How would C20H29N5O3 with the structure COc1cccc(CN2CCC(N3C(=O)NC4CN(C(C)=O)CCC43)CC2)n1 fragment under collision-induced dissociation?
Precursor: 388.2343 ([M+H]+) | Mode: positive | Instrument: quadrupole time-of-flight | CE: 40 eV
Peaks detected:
205.1344 100
388.2351 44
151.0873 39
122.0607 32
250.1559 22
137.0717 11
203.1188 6
176.1079 5
222.1248 5
174.0919 4
82.0661 3
177.1050 3
124.0762 3
236.1398 2
83.0738 2
180.1138 2
125.0720 2
188.1079 2
CCS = 186.6
